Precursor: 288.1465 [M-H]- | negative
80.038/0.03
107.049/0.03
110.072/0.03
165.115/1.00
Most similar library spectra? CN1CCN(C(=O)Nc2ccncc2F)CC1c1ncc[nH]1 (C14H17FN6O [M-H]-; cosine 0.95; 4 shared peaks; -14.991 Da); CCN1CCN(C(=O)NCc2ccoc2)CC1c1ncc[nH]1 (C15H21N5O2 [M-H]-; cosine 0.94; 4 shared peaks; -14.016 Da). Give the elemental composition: C14H19N5O2. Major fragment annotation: 165.115 C8H13N4-; 110.072 C5H8N3-. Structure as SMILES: CN1CCN(C(=O)NCc2ccoc2)CC1c1ncc[nH]1. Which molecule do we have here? N-[(furan-3-yl)methyl]-3-(1H-imidazol-2-yl)-4-methylpiperazine-1-carboxamide. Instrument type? Bruker timsTOF Pro 2. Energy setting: 40 eV. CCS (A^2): 166.1.
